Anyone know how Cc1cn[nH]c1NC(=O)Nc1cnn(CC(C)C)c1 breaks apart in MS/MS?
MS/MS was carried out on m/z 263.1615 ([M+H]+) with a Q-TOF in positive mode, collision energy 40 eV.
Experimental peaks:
(81.0456 10) (C4H5N2+)
(84.0566 55) (C3H6N3+)
(96.0564 17) (C4H6N3+)
(98.0721 43) (C4H8N3+)
(110.0358 24) (C4H4N3O+)
(124.0514 100) (C5H6N3O+)
(140.1190 53) (C7H14N3+)
(189.0889 4) (C8H9N6+)
